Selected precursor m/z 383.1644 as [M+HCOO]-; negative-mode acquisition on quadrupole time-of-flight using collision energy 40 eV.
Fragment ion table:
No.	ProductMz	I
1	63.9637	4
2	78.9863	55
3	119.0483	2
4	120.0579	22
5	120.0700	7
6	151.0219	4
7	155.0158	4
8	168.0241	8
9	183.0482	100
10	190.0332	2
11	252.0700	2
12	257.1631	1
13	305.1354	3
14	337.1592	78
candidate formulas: C15H28F2N2S2 (0.0 ppm), C17H26N2O3S (-0.6 ppm), C20H22F4 (+1.3 ppm), C12H27ClN6OS (+1.9 ppm), C13H26N2O8 (-8.0 ppm); 45 CHNOPSFCl formulas within 10 ppm
formula: C17H26N2O3S
precursor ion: C18H27N2O5S-
neutral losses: CH2O2 (formic acid from the adduct) to 337.1592
smiles: CCc1ccc(C(=O)NCCN2CCCCC2)cc1S(C)(=O)=O
name: 4-ethyl-3-methanesulfonyl-N-[2-(piperidin-1-yl)ethyl]benzamide
